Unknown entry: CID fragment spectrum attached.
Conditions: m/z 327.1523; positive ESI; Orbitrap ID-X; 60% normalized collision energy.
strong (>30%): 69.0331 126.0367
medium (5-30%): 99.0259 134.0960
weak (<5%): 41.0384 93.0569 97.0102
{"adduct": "[M+H]+", "formula": "C19H22N2OS", "smiles": "C1(C(=O)NCC(c2ccsc2)N2CCc3ccccc3C2)CC1"}
